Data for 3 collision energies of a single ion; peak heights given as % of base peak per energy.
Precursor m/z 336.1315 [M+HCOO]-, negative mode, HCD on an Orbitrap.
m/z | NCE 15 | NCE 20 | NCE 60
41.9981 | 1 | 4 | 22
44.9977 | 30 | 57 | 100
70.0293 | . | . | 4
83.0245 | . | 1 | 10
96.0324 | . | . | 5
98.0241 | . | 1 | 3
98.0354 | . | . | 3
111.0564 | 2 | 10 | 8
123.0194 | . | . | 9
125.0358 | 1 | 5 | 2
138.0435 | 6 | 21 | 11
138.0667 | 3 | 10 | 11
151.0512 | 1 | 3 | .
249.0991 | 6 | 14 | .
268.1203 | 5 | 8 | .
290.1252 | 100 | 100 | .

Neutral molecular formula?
C13H17N5O3
SMILES:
O=C(Cn1nc2n(c1=O)CCCC2)Nc1c(C)noc1C
